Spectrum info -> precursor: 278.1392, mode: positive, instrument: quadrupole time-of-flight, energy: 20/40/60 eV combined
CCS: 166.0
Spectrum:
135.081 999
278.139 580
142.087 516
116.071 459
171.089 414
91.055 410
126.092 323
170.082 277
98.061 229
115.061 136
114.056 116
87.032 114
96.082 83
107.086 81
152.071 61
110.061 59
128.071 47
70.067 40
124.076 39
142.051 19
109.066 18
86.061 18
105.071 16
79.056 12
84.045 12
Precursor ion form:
[M+H]+
Precursor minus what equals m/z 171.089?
C7H7O
So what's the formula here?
C15H19NO4
Write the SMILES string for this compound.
Cc1cccc(OC(C)C(=O)N2CCC(C(=O)O)C2)c1
